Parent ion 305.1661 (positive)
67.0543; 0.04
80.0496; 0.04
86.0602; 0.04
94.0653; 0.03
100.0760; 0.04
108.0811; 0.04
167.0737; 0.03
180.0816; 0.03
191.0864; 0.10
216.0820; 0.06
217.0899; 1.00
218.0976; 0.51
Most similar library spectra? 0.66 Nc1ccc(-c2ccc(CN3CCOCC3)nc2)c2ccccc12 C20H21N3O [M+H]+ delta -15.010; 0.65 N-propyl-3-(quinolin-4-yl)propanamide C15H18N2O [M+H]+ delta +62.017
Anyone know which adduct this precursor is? [M+H]+
Monoisotopic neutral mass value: 304.1576
Candidate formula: C20H20N2O
Which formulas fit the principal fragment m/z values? 218.0976 C16H12N+, 217.0899 C16H11N+, 216.0820 C16H10N+
Structural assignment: C(#CCn1c2ccccc2c2ccccc21)CN1CCOCC1
Which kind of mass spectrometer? Orbitrap ID-X
Energy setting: NCE 60
